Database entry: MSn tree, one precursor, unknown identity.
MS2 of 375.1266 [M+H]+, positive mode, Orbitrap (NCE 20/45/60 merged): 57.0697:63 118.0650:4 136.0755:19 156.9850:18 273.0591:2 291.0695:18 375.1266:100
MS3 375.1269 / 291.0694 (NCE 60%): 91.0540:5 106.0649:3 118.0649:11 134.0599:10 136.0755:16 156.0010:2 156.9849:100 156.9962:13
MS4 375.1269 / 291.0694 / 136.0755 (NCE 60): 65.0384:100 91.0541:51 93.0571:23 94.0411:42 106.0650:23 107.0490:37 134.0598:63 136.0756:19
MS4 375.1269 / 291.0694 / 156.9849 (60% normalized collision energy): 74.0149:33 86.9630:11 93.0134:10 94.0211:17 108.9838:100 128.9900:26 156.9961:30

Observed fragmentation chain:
C20H21ClFN2O2+, minus C5H8O gives C15H13ClFN2O+, minus C8H10N2 gives C7H3ClFO+
Formula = C20H20ClFN2O2
Smiles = c1c(F)ccc(C(=O)Nc2ccc3c(c2)N(C(=O)C(C)(C)C)CC3)c1Cl
